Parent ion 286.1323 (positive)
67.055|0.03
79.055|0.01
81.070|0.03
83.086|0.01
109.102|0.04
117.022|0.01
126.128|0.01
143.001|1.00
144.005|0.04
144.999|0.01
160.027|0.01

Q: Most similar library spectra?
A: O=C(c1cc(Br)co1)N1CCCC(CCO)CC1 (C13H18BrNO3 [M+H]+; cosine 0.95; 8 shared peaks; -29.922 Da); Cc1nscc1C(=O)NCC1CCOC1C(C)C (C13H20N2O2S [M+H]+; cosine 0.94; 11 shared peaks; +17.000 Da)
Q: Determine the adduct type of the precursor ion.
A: [M+H]+
Q: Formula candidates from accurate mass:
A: C8H17F2N5O4 (+0.6 ppm), C13H20ClN3O2 (+2.2 ppm), C11H25ClNO3P (-3.6 ppm), C16H16FN3O (-9.5 ppm); 22 CHNOPSFCl formulas within 10 ppm
Q: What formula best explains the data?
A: C13H20ClN3O2
Q: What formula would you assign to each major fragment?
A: 143.001 C5H4ClN2O+, 109.102 C8H13+, 81.070 C6H9+
Q: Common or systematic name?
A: 4-chloro-N-[(2,2-dimethyloxan-4-yl)methyl]-1-methyl-1H-pyrazole-5-carboxamide
Q: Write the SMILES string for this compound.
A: Cn1ncc(Cl)c1C(=O)NCC1CCOC(C)(C)C1
Q: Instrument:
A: Bruker timsTOF Pro 2
Q: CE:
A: 40 eV
Q: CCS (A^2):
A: 162.2
